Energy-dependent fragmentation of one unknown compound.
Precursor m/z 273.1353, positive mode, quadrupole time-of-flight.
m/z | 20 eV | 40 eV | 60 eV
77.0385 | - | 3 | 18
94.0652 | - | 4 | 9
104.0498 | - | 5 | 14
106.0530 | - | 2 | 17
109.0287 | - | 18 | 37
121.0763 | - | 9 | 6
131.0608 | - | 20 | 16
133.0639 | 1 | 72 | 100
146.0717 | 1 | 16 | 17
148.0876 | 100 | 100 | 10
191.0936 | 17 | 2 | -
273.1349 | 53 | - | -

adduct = [M+H]+
fragments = 191.0936 C9H11N4O+, 148.0876 C8H10N3+, 146.0717 C8H8N3+, 131.0608 C8H7N2+, 109.0287 C6H5O2+, 106.0530 C6H6N2+, 104.0498 C7H6N+
formula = C14H16N4O2
smiles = Cc1ccoc1C(=O)N1CCCC1c1ccc(N)nn1
